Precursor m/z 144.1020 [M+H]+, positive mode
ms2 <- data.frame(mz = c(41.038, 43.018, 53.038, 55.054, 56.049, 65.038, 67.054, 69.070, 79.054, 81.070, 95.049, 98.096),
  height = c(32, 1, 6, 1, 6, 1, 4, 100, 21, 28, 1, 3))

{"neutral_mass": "143.0946", "candidate_formulas": "C7H13NO2 (+0.7 ppm)", "formula": "C7H13NO2", "fragments": "81.070 C6H9+, 69.070 C5H9+, 41.038 C3H5+", "smiles": "NCC1(C(=O)O)CCCC1", "instrument": "Orbitrap ID-X", "collision_energy": "NCE 60"}
